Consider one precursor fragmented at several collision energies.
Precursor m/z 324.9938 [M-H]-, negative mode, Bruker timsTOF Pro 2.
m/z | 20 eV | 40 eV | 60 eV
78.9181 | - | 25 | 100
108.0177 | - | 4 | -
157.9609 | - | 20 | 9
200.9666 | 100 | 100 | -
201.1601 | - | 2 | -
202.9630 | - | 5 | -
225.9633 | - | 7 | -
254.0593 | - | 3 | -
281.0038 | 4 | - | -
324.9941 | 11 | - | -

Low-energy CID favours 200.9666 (C6H6BrN2O-), whereas high-energy CID favours 78.9181 (Br-).
1. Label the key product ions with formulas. 200.9666 C6H6BrN2O-; 157.9609 C5H5BrN-; 78.9181 Br-
2. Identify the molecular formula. C11H11BrN4O3
3. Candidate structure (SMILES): c1cn(CC(=O)O)nc1NC(=O)c1cc(Br)cn1C
